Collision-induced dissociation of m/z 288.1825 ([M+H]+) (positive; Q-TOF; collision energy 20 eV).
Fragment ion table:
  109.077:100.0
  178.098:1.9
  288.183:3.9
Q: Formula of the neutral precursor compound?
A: C15H21N5O
Q: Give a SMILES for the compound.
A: Cc1nn(C)cc1CNc1cccnc1N1CCOCC1
